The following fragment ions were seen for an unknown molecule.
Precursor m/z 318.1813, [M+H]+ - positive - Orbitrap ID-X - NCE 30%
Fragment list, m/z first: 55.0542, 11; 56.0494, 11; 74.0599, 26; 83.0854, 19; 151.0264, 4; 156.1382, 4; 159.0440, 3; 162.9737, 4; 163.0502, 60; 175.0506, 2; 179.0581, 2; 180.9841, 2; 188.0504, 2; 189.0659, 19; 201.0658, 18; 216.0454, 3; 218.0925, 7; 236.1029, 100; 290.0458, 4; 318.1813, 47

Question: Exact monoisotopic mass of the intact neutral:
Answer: 317.1739
Question: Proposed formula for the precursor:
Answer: C17H24N3O3+
Question: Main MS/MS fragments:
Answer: 236.1029 C11H14N3O3+; 163.0502 C8H7N2O2+; 74.0599 C3H8NO+
Question: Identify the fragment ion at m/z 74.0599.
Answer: C3H8NO+
Question: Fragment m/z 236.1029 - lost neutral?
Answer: C6H10
Question: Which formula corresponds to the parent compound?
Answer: C17H23N3O3
Question: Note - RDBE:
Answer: 8
Question: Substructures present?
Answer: alcohol; secondary amine; benzene ring
Question: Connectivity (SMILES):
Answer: OC(CNC1CCCCC1)COc1ccc(-c2nnco2)cc1
